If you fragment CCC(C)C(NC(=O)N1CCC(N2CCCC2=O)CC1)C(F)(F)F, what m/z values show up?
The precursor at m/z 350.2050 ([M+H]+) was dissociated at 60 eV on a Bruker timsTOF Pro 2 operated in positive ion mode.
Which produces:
79.055 (9)
80.051 (4)
81.071 (5) [C6H9+]
82.065 (3) [C5H8N+]
84.081 (7) [C5H10N+]
86.061 (33) [C4H8NO+]
96.081 (44) [C6H10N+]
124.076 (100)
152.109 (5)
167.083 (12) [C8H11N2O2+]
